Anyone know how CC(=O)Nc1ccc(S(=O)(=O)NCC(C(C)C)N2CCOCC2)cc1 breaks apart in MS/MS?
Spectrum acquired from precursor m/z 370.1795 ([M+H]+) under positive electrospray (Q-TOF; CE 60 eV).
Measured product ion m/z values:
strong (>30%): 65.039 92.050 93.034 100.076 108.045 134.061
medium (5-30%): 70.066 88.076 106.066 142.123 156.012 198.022
Collision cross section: 190.7
